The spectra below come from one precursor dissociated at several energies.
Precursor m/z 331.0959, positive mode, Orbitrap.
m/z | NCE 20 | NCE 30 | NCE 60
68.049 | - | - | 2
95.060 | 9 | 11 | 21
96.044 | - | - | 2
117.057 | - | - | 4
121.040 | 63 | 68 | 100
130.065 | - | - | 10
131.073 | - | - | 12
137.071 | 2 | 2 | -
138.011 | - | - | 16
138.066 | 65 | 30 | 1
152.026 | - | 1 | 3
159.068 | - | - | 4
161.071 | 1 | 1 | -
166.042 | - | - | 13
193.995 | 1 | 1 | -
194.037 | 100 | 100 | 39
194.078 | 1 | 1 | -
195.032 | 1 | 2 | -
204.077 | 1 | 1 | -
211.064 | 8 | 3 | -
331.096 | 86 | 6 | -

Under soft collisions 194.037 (C10H9ClNO+) leads; under hard collisions 121.040 (C6H5N2O+) leads.
So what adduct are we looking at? [M+H]+
Major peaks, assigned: 194.037 C10H9ClNO+, 166.042 C9H9ClN+, 138.066 C6H8N3O+, 138.011 C7H5ClN+, 131.073 C9H9N+, 130.065 C9H8N+, 121.040 C6H5N2O+, 95.060 C5H7N2+
Which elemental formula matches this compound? C16H15ClN4O2
Propose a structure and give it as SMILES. C(=O)(Nc1cccnc1)NC1CC(=O)N(c2ccc(Cl)cc2)C1
